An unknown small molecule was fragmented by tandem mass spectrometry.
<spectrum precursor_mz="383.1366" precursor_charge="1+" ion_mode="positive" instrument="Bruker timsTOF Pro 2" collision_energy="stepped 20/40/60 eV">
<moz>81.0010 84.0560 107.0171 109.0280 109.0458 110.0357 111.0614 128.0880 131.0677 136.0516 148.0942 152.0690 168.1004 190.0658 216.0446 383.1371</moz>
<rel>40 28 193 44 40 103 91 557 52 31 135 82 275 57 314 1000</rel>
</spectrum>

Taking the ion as [M+H]+, the neutral mass is 383.1366 - 1.0073 = 382.1293 Da.
131 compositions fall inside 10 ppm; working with C14H21F3N4O3S (+1.8 ppm; RDBE 5).
What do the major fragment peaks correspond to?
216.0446 C7H10N3O3S+, loss of C7H12F3N
168.1004 C7H13F3N+, loss of C7H9N3O3S
152.0690 C6H9F3N+, loss of C8H13N3O3S
148.0942 C7H12F2N+, loss of C7H10FN3O3S
131.0677 C7H9F2+, loss of C7H13FN4O3S
128.0880 C7H11FN+, loss of C7H11F2N3O3S
81.0010 CH5O2S+, loss of C13H17F3N4O
Fragment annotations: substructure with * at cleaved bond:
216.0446 *C(=O)Nc1ccn(CCS(C)(=O)=O)n1
168.1004 *N1CCC(C(F)(F)F)C1(C)C
81.0010 *S(C)(=O)=O
Verdict: N-[1-(2-methanesulfonylethyl)-1H-pyrazol-3-yl]-2,2-dimethyl-3-(trifluoromethyl)pyrrolidine-1-carboxamide, formula C14H21F3N4O3S, SMILES CC1(C)C(C(F)(F)F)CCN1C(=O)Nc1ccn(CCS(C)(=O)=O)n1.
Chiral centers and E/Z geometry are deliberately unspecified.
